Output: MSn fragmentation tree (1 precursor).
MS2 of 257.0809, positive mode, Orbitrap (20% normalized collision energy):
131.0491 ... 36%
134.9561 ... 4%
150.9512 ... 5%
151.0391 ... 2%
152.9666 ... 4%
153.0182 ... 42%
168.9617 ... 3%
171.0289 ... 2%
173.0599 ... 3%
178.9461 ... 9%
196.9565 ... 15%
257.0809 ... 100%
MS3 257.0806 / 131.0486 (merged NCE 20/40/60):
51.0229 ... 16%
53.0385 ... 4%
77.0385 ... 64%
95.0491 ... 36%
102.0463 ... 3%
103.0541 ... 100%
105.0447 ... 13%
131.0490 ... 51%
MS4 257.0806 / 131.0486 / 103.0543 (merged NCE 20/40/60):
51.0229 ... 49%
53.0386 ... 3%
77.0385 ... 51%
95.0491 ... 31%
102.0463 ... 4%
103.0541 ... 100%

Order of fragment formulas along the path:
C15H13O4+, minus C6H6O3 gives C9H7O+, minus CO gives C8H7+
Which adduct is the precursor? [M+H]+. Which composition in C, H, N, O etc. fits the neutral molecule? C15H12O4. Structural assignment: O=C(C=Cc1ccccc1)c1c(O)cc(O)cc1O. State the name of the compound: Pinocembrin chalcone. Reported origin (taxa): Populus szechuanica, Populus laurifolia, Piper lanceifolium, Helichrysum acutatum and others.
